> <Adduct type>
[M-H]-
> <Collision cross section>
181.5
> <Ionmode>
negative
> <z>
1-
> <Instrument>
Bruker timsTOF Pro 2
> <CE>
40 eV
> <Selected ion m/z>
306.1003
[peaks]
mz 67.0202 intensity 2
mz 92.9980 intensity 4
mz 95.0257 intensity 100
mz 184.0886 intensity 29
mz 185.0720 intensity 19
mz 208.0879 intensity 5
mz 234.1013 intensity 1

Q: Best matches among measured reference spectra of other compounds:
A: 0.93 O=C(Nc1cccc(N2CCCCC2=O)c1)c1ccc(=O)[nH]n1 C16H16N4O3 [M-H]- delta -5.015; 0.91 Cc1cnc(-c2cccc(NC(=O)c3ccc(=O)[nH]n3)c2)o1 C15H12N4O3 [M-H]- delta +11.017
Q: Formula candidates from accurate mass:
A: C16H13N5O2 (+2.1 ppm), C7H20Cl2FN7O (-4.8 ppm), C15H17NO6 (+6.5 ppm); 40 CHNOPSFCl formulas within 10 ppm
Q: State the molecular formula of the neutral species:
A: C16H13N5O2
Q: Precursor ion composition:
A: C16H12N5O2-
Q: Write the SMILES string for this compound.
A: Cc1nccc(-c2cccc(NC(=O)c3ccc(=O)[nH]n3)c2)n1
